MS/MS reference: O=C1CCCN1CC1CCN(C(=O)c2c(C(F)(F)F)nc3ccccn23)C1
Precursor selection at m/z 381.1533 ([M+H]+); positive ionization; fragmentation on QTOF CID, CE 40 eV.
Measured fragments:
<peak_mz>98.061 151.124 152.108 185.033 195.114 213.028 361.147</peak_mz>
<int>22 2 13 2 33 100 3</int>
<annotation>"C5H8NO+" "" "" "C8H4F3N2+" "C10H15N2O2+" "C9H4F3N2O+" "C18H19F2N4O2+"</annotation>
Ion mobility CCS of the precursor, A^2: 176.4
